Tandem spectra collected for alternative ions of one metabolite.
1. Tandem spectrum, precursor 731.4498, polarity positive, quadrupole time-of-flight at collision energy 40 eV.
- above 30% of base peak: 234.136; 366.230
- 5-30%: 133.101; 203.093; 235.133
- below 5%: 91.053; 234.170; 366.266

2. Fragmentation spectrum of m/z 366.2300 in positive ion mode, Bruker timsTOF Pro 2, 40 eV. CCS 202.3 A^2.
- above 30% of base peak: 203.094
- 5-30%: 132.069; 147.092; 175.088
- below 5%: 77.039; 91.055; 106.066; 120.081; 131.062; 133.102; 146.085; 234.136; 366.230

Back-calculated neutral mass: 365.2213 from 731.4498 as [2M+H]+; 365.2227 from 366.2300 as [M+H]+.
1. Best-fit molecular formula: C21H27N5O
2. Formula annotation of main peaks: from the [M+H]+ precursor, 203.094 C10H11N4O+
3. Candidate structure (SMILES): Cc1nn(C)c(C)c1-c1cc(C(=O)N(C)C(c2ccccc2)C(C)C)[nH]n1
